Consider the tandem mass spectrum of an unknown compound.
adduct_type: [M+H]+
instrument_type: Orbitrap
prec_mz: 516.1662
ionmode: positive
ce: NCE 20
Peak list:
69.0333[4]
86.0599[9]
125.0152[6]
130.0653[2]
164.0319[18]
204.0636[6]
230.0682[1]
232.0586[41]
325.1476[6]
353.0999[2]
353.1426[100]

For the [M+H]+ case the neutral comes to 516.1662 - 1.0073 = 515.1589 Da.
205 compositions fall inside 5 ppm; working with C27H25ClF3N3O2 (+0.4 ppm; RDBE 15).
Fragment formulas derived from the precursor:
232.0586 C10H9F3NO2+, loss of C17H17ClN2
204.0636 C9H9F3NO+, loss of C18H17ClN2O
164.0319 C6H5F3NO+, loss of C21H21ClN2O
125.0152 C7H6Cl+, loss of C20H20F3N3O2; chlorobenzyl
86.0599 C4H8NO+, loss of C23H18ClF3N2O
69.0333 C4H5O+, loss of C23H21ClF3N3O
Putative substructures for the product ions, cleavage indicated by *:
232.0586 *C(=O)C(C)(C)Oc1ccc(C(F)(F)F)cn1
204.0636 *C(C)(C)Oc1ccc(C(F)(F)F)cn1
164.0319 *Oc1ccc(C(F)(F)F)cn1
125.0152 *Cc1ccc(Cl)cc1
These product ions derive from CC(NC(=O)C(C)(C)Oc1ccc(C(F)(F)F)cn1)C(Cc1ccc(Cl)cc1)c1cccc(C#N)c1, molecular formula C27H25ClF3N3O2.
